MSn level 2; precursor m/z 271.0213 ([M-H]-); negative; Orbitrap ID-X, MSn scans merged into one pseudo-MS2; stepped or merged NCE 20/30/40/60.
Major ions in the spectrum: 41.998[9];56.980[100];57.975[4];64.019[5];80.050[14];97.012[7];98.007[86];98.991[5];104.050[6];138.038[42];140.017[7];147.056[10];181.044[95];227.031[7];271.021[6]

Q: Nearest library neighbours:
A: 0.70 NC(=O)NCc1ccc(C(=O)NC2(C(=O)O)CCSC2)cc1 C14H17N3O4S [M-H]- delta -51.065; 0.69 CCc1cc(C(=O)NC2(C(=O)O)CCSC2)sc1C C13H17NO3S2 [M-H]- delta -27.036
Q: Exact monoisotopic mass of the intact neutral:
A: 272.0289
Q: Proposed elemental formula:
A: C10H12N2O3S2
Q: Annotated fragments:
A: 227.031 C9H11N2OS2-; 181.044 C8H9N2OS-; 140.017 C6H6NOS-; 98.991 C4H3OS-; 98.007 C4H4NS-; 97.012 C5H5S-; 56.980 C2HS-; 41.998 CNO-
Q: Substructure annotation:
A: carboxylic acid; amide; thioether; thiazole
Q: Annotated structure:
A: Cc1nc(C(=O)NC2(C(=O)O)CCSC2)cs1
